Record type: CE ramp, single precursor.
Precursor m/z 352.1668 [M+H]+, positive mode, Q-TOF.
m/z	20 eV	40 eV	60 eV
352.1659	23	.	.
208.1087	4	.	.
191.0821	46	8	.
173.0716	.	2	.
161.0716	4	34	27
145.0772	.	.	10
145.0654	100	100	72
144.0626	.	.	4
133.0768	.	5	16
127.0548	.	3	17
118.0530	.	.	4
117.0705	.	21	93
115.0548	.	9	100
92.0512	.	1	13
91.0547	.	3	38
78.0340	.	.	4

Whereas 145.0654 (C10H9O+) is the most intense fragment under gentle conditions, 115.0548 (C9H7+) prevails under harsh ones.
- Base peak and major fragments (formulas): 191.0821 C10H11N2O2+; 161.0716 C9H9N2O+; 145.0654 C10H9O+; 133.0768 C8H9N2+; 127.0548 C10H7+; 117.0705 C9H9+; 115.0548 C9H7+; 91.0547 C7H7+
- Suggest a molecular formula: C20H21N3O3
- What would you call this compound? N-[1-(1-benzofuran-2-yl)ethyl]-2-(morpholin-4-yl)pyridine-3-carboxamide
- Which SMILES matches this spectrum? CC(NC(=O)c1cccnc1N1CCOCC1)c1cc2ccccc2o1
